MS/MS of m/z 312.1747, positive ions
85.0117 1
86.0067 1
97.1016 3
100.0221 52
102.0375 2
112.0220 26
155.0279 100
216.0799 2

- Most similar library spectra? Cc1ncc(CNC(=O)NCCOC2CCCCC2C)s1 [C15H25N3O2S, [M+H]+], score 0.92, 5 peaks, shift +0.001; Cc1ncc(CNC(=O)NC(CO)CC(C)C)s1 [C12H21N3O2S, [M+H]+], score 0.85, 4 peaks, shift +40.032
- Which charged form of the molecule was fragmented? [M+H]+
- Mass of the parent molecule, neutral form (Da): 311.1667
- Anyone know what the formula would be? C15H25N3O2S
- Canonical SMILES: Cc1ncsc1CNC(=O)NCCOC1CCCCC1C
- Which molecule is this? 3-[(4-methyl-1,3-thiazol-5-yl)methyl]-1-{2-[(2-methylcyclohexyl)oxy]ethyl}urea
- Instrument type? Bruker timsTOF Pro 2
- Energy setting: 40 eV
- CCS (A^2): 176.7
